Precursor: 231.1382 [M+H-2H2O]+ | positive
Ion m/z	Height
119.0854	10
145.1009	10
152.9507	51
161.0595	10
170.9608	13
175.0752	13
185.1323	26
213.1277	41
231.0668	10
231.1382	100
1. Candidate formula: C15H22O4
2. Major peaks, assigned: 213.1277 C15H17O+; 185.1323 C14H17+; 175.0752 C11H11O2+
3. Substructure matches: lactone, alcohol
4. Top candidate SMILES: CC1=C2CC3C(CCC3(C)O)C(C)(O)CC2OC1=O
5. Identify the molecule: Zedoalactone c
6. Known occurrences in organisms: Curcuma zedoaria, Curcuma phaeocaulis, among others
7. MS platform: Orbitrap ID-X
8. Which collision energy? NCE 20%
